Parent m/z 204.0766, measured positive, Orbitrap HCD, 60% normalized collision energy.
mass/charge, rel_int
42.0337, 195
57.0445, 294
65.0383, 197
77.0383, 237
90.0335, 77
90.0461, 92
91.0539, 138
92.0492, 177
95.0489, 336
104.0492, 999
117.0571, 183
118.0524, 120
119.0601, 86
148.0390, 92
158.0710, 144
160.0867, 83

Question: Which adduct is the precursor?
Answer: [M+H]+
Question: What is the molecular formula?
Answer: C10H9N3O2
Question: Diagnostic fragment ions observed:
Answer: 77.0383 = phenyl
Question: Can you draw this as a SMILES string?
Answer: Cn1cnc(-c2ccc(C(=O)O)cc2)n1
